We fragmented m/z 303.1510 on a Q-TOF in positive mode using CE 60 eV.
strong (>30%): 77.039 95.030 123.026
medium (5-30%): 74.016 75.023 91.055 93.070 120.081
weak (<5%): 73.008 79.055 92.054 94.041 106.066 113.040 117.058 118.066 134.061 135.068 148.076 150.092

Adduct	[M+H]+
Formula	C17H19FN2O2
Smiles	COc1c(C)cnc(CN(C)C(=O)c2cccc(F)c2)c1C
Name	3-fluoro-N-[(4-methoxy-3,5-dimethylpyridin-2-yl)methyl]-N-methylbenzamide
